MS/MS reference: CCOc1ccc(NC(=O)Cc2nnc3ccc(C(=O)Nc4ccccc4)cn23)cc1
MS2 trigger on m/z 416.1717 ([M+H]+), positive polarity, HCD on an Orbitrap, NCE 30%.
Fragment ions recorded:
138.0912 → 19
269.1031 → 34
279.0875 → 100
398.1610 → 39
416.1716 → 11
